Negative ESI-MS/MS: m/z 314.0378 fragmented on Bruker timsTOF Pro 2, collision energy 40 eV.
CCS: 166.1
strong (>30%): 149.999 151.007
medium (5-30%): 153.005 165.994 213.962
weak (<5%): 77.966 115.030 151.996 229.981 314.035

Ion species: [M-H]-
Chemical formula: C12H14ClN3O3S
Inferred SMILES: c12cc(Cl)cnc1[nH]cc2S(=O)(=O)NC1CC(C)(O)C1
